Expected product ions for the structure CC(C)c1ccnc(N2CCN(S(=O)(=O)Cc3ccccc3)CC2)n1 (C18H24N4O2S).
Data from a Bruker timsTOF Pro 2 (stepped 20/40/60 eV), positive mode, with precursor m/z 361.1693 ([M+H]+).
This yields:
{"mz": [91.055, 138.103, 149.096, 150.103, 164.119, 205.145, 297.208, 361.169],
 "intensity": [100, 11, 2, 3, 17, 23, 28, 71],
 "assignment": ["C7H7+", "C7H12N3+", "", "C8H12N3+", "C9H14N3+", "C11H17N4+", "", "C18H25N4O2S+"]}
Collision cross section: 181.4
